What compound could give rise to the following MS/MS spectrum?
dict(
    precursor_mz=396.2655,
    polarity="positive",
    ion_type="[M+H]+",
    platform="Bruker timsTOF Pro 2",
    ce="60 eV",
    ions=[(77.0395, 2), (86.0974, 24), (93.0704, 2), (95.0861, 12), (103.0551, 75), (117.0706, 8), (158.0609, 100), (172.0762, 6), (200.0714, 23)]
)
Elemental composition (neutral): C24H33N3O2. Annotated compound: 3-(5-phenyl-1,3-oxazol-2-yl)-N-{[1-(piperidin-1-yl)cyclohexyl]methyl}propanamide. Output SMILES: O=C(CCc1ncc(-c2ccccc2)o1)NCC1(N2CCCCC2)CCCCC1.
